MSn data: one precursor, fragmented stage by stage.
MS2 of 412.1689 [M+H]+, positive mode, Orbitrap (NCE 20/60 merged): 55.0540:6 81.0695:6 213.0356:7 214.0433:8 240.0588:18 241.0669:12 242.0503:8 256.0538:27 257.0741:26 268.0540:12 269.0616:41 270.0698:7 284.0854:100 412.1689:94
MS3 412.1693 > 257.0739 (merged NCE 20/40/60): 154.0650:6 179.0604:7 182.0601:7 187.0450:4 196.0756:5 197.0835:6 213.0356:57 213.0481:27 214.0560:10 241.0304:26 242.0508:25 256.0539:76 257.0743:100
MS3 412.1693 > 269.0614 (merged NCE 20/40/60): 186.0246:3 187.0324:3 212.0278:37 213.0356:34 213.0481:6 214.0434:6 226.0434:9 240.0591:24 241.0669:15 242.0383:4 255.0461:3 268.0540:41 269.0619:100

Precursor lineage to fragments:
C22H26N3O3S+ -(C8H13NO2)-> C14H13N2OS+
C22H26N3O3S+ -(C8H15O2)-> C14H11N3OS+
Formula	C22H25N3O3S
Smiles	COc1ccc(-c2csc3ncnc(N4CCOCC5(CCOCC5)C4)c23)cc1
